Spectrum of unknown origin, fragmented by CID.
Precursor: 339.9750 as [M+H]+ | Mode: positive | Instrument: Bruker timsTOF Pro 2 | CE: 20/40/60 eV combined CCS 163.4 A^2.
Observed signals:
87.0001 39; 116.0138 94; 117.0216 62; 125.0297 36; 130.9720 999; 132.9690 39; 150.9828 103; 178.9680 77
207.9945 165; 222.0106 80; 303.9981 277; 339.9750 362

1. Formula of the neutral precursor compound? C10H11Cl2N3O2S2
2. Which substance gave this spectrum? 4-chloro-N-[(5-chlorothiophen-2-yl)methyl]-N,1-dimethyl-1H-pyrazole-5-sulfonamide
3. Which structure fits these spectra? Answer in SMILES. CN(Cc1ccc(Cl)s1)S(=O)(=O)c1c(Cl)cnn1C
